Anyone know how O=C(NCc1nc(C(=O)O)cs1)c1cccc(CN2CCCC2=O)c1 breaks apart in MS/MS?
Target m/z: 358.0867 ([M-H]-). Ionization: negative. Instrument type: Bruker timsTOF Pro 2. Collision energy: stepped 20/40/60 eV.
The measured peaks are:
314.098(999) C16H16N3O2S- / 273.072(174) / 229.045(111) C12H9N2OS- / 241.099(96) / 228.037(53) / 358.089(48) C17H16N3O4S- / 84.046(42) C4H6NO- / 71.992(27) / 112.011(24) C4H4N2S- / 70.983(24) / 83.992(21) C3H2NS-
CCS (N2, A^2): 185.5
